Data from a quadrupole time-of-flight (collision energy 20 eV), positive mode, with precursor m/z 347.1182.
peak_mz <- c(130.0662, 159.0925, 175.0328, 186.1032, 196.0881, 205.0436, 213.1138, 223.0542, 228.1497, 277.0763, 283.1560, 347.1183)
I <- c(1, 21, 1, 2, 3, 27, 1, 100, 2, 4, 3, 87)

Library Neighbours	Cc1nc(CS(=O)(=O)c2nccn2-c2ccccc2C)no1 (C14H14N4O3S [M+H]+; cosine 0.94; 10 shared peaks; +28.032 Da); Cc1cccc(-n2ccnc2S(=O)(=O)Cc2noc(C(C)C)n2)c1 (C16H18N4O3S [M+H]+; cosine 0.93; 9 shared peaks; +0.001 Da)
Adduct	[M+H]+
Neutral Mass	346.1100
Candidate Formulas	C16H18N4O3S (+2.8 ppm), C11H19ClN8OS (+5.3 ppm), C9H12F6N8 (+5.8 ppm), C16H15FN4O4 (+9.2 ppm); 90 CHNOPSFCl formulas within 10 ppm
Formula	C16H18N4O3S
Precursor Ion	C16H19N4O3S+
Groups	sulfone; benzene ring; imidazole
Smiles	c1(C)ccccc1-n1ccnc1S(=O)(=O)Cc1noc(C(C)C)n1
